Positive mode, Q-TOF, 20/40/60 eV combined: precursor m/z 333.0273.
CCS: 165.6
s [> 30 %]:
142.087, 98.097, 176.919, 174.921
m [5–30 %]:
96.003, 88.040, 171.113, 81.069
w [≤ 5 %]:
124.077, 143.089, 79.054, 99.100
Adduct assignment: [M+H]+
Formula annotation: C12H17BrN2O2S
Identify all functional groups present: alcohol, urea, thiophene, aryl bromide
What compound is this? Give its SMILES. O=C(NCc1ccc(Br)s1)N1CCCC(O)CC1
Give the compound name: N-[(5-bromothiophen-2-yl)methyl]-4-hydroxyazepane-1-carboxamide
